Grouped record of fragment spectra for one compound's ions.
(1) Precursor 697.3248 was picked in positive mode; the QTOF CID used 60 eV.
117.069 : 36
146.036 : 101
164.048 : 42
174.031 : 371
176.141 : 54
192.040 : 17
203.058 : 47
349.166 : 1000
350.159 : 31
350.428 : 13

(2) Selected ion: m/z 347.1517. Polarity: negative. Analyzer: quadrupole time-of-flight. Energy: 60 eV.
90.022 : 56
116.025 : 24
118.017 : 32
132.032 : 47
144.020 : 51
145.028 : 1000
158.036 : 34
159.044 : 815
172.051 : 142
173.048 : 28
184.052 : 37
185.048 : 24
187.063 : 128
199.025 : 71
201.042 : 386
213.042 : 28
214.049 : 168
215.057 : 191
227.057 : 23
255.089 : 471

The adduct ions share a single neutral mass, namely 348.1588 from 697.3248 as [2M+H]+, 348.1590 from 347.1517 as [M-H]-.
Q: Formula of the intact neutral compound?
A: C20H20N4O2
Q: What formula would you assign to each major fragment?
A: from the [M-H]- precursor, 255.089 C13H11N4O2-; 215.057 C10H7N4O2-; 214.049 C10H6N4O2-; 201.042 C9H5N4O2-; 187.063 C9H7N4O-
Q: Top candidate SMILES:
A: O=C(c1cc2c(=O)[nH]cnc2cn1)N1CCC(Cc2ccccc2)CC1
